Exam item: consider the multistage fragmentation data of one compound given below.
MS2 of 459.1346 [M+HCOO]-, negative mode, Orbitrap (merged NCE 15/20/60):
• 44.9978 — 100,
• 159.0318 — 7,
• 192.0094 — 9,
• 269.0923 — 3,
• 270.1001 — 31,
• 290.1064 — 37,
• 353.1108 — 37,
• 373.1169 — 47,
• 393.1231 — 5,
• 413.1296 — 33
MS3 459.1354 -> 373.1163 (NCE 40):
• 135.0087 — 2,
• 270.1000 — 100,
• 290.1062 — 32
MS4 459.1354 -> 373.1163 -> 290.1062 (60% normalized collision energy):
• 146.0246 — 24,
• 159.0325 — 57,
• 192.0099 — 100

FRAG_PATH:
C18H21F6N2O5- -(CH4F2O2)-> C17H17F4N2O3- -(C2H2F3)-> C15H15FN2O3-
1. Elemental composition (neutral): C17H20F6N2O3
2. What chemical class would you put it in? Benzoic acids and derivatives
3. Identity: flecainide
4. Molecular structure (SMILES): O=C(NCC1CCCCN1)c1cc(OCC(F)(F)F)ccc1OCC(F)(F)F
